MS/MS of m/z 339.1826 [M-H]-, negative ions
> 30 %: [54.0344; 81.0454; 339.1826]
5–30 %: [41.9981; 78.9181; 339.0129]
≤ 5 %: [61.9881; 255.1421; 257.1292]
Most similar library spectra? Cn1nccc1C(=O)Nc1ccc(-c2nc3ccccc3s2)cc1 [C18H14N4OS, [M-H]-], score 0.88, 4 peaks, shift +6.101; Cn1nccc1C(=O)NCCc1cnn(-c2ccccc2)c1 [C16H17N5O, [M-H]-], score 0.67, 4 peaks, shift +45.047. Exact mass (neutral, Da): 340.1899. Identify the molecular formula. C19H24N4O2. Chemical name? 1-METHYL-N-{[1-(3-METHYLBUTANOYL)-2,3-DIHYDRO-1H-INDOL-5-YL]METHYL}-1H-PYRAZOLE-5-CARBOXAMIDE. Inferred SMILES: CC(C)CC(=O)N1CCc2cc(CNC(=O)c3ccnn3C)ccc21. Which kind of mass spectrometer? Orbitrap ID-X. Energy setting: stepped or merged NCE 20/30/60.
